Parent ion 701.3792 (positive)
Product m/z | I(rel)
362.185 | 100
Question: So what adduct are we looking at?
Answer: [2M+Na]+
Question: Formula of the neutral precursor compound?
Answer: C20H25N3O2
Question: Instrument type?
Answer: Bruker timsTOF Pro 2
Question: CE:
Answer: 40 eV
Question: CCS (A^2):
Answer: 275.2
